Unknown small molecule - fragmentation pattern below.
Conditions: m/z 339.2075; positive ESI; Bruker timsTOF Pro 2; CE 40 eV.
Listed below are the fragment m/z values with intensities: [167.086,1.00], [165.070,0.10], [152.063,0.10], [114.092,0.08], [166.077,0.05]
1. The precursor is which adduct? [M+H]+
2. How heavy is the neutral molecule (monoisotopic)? 338.1994
3. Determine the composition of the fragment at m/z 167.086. C13H11+
4. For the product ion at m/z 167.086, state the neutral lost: C8H16N2O2
5. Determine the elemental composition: C21H26N2O2
6. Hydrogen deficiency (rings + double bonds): 10
7. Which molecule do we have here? N-(diphenylmethyl)-2-(4-hydroxypiperidin-1-yl)-N-methylacetamide
8. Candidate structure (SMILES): CN(C(=O)CN1CCC(O)CC1)C(c1ccccc1)c1ccccc1
